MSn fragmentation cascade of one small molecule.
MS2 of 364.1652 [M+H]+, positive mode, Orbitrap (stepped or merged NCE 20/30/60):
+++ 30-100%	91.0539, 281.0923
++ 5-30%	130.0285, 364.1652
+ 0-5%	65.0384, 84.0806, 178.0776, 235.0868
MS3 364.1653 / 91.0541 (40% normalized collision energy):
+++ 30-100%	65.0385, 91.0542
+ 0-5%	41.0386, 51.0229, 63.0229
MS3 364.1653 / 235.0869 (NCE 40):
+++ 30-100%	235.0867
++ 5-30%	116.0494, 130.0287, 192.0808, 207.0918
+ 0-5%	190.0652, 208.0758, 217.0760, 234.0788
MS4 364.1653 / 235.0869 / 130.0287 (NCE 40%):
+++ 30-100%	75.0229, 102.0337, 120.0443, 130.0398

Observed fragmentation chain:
C21H22N3O3+, minus C14H15N3O3 gives C7H7+
C21H22N3O3+, minus C6H11NO2 gives C15H11N2O+, minus C7H7N gives C8H4NO+
Which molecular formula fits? C21H21N3O3. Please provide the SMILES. c12ccccc1c(C(=O)N(C)C1CCOC1)nn(Cc1ccccc1)c2=O.
